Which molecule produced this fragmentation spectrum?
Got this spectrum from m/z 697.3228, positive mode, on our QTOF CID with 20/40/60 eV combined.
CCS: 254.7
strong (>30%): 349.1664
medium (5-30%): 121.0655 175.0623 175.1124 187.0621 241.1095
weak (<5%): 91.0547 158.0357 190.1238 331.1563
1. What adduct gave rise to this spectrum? [2M+H]+
2. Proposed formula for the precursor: C40H41N8O4+
3. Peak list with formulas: 349.1664 C20H21N4O2+, 241.1095 C13H13N4O+, 187.0621 C9H7N4O+, 175.1124 C12H15O+, 175.0623 C8H7N4O+, 158.0357 C8H4N3O+, 121.0655 C8H9O+
4. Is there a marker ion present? 91.0547 = benzyl/tropylium
5. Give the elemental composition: C20H20N4O2
6. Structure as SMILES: n1nc(C(=O)N2CCCCC2c2ccccc2OC)nc2ccccc12
